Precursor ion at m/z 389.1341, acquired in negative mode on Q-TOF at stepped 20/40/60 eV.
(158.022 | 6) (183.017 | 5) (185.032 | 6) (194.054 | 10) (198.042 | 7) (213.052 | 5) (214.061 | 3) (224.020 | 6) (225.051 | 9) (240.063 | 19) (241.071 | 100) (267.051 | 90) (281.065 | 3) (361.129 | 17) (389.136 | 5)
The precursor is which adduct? [M-H]-. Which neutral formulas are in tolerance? C18H17F3N6O (-0.6 ppm), C15H23F5N2O2S (+3.4 ppm), C15H29F2O5PS (-7.1 ppm); 139 CHNOPSFCl formulas within 10 ppm. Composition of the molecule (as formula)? C18H17F3N6O. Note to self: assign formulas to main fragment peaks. 361.129 C18H16F3N4O-; 267.051 C11H6F3N4O-; 241.071 C10H8F3N4-; 194.054 C9H6F2N3-; 158.022 C7H3F3N-. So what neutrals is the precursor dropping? N2 (nitrogen) to 361.129. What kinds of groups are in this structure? amide; benzene ring; trifluoromethyl; alkyne. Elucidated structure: C#CCCC1(CCC(=O)Nc2cc(-c3n[nH]c(C)n3)cc(C(F)(F)F)c2)N=N1.
